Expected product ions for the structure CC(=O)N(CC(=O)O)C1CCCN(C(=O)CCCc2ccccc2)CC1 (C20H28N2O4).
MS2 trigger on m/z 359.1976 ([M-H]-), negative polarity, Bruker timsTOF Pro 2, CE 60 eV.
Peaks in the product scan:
minor (below 5%) at m/z 140.1087 [C8H14NO-]; 165.1058 [C9H13N2O-].
intermediate (5-30%) at m/z 169.1331.
dominant (above 30% of base peak) at m/z 72.0453 [C3H6NO-]; 91.0569 [C7H7-]; 171.1155 [C8H15N2O2-].
CCS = 186.9
